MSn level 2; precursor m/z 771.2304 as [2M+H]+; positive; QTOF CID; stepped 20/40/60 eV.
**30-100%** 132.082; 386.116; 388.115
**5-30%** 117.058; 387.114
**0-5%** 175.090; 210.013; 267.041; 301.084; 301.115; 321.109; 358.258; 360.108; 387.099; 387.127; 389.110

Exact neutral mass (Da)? 385.1106
Chemical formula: C19H17ClFN5O
Proposed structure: c1(CNC(=O)c2nnn(-c3ccc(Cl)cc3F)c2C)ccc2c(c1)CNC2
